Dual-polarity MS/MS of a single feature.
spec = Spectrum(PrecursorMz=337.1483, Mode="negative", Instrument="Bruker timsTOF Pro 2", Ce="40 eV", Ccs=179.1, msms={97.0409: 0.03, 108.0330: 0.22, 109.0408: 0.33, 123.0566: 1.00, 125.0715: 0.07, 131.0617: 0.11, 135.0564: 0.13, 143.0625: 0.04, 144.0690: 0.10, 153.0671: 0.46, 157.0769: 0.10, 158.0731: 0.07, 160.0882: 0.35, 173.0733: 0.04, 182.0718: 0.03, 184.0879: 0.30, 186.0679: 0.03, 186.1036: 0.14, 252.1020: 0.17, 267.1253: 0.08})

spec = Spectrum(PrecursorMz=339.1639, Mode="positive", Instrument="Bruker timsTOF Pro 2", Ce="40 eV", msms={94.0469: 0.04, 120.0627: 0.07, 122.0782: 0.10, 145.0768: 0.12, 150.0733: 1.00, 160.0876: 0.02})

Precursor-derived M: 338.1556 from 337.1483 as [M-H]-, 338.1566 from 339.1639 as [M+H]+.
Question: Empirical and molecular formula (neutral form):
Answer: C16H20F2N4O2
Question: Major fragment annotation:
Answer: from the [M-H]- precursor, 184.0879 C11H10N3-; 160.0882 C9H10N3-; 153.0671 C7H9N2O2-; 123.0566 C6H7N2O-; 109.0408 C5H5N2O-
Question: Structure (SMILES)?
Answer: Cc1ccc2[nH]c(CNC(=O)C3COCCN3CC(F)F)nc2c1
Question: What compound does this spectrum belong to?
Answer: 4-(2,2-difluoroethyl)-N-[(5-methyl-1H-1,3-benzodiazol-2-yl)methyl]morpholine-3-carboxamide
